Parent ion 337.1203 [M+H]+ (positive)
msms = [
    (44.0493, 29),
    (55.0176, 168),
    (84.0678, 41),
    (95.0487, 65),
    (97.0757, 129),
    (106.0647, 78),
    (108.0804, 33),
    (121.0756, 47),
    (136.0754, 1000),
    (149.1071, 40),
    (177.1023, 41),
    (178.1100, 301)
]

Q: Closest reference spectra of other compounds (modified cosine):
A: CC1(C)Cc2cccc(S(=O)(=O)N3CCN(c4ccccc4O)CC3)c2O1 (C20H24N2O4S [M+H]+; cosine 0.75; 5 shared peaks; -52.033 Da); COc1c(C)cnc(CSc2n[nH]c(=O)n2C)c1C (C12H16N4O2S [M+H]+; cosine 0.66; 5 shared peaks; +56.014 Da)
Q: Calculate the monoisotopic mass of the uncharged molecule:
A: 336.1144
Q: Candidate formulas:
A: C10H23Cl2FN4O3 (-0.3 ppm), C17H13FN6O (-1.4 ppm), C13H22Cl2N4O2 (+3.1 ppm), C12H16N8O2S (+4.0 ppm), C16H20N2O4S (-4.0 ppm); 40 CHNOPSFCl formulas within 5 ppm
Q: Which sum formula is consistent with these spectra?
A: C16H20N2O4S
Q: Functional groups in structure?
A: alcohol, tertiary amine, sulfonamide, benzene ring, piperazine, furan
Q: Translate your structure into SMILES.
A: C1CN(S(=O)(=O)c2ccccc2)CCN1CC(O)c1ccco1
Q: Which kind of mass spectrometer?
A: Orbitrap ID-X
Q: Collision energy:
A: 60% (normalized)
